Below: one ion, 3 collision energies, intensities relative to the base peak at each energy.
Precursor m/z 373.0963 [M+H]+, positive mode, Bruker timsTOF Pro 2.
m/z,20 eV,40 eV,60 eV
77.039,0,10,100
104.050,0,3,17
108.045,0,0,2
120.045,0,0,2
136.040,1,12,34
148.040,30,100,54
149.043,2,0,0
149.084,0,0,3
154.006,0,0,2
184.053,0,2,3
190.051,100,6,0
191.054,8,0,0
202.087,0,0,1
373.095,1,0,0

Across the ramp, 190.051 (C10H8NO3+) is the base peak at the low end and 77.039 (C6H5+) at the high end.
Major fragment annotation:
190.051 C10H8NO3+; 148.040 C8H6NO2+; 136.040 C7H6NO2+; 104.050 C7H6N+; 77.039 C6H5+
Molecular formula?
C19H17ClN2O4
Candidate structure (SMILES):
CC1CN(C(=O)CCn2c(=O)oc3ccccc32)c2cc(Cl)ccc2O1
